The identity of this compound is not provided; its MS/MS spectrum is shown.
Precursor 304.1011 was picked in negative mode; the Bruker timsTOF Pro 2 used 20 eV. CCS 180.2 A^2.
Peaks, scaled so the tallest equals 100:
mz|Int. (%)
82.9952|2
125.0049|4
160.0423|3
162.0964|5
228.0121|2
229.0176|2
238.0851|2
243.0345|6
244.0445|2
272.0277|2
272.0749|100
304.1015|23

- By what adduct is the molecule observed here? [M-H]-
- Which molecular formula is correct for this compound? C16H19NO3S
- Anyone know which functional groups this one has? amide, methoxy, benzene ring, thiophene
- What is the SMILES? CCOc1ccc(C(COC)NC(=O)c2ccsc2)cc1
